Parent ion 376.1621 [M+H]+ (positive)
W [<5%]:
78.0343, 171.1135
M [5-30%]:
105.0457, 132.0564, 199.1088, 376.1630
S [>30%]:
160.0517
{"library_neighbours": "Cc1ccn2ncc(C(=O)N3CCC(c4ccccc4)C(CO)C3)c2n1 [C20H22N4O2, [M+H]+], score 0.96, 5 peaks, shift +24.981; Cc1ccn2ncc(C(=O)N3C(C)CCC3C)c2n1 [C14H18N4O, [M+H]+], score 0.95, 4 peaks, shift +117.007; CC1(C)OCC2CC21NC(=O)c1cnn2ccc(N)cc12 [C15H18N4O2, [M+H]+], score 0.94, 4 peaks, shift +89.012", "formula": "C17H21N5O5", "smiles": "C1CN(C(=O)c2cnn3ccc(C)nc23)CC(CN(CC(=O)O)C(C)=O)O1", "instrument": "Bruker timsTOF Pro 2", "collision_energy": "20/40/60 eV combined", "ccs": "184.5"}
